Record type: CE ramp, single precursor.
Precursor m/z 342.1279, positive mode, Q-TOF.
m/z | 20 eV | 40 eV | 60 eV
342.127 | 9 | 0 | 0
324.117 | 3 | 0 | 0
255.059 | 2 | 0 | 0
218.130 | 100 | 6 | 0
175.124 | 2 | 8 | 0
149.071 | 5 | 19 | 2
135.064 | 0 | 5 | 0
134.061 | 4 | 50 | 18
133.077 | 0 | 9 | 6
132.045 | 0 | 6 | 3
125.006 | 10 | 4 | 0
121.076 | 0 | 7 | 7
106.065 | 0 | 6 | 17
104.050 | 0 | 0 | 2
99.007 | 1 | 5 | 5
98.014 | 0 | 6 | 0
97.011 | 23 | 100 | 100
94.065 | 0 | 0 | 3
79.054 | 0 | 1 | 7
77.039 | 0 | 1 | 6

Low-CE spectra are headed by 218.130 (C12H16N3O+); high-CE spectra are headed by 97.011 (C5H5S+).
adduct	[M+H]+
fragments	218.130 C12H16N3O+, 134.061 C8H8NO+, 125.006 C6H5OS+, 106.065 C7H8N+, 97.011 C5H5S+
formula	C18H19N3O2S
smiles	Cc1cccc(-c2nc(C(C)C)no2)c1NC(=O)Cc1cccs1
